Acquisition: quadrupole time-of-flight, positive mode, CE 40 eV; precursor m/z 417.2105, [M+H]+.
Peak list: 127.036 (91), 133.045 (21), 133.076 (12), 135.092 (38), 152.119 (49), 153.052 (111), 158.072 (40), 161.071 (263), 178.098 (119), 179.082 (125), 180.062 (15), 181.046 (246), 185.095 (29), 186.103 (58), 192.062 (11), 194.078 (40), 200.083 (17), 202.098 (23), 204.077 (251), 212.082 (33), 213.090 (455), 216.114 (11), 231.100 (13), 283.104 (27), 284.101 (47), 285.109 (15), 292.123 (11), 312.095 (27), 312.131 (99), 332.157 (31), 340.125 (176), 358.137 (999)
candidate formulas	C22H26F2N4O2 (+2.0 ppm), C15H31F3N6S2 (+6.9 ppm), C20H28N6O2S (+9.1 ppm); 109 CHNOPSFCl formulas within 10 ppm
formula	C22H26F2N4O2
smiles	CC(C)NC(=O)c1cnn2c1CC(CNC(=O)C1CC1c1c(F)cccc1F)CC2
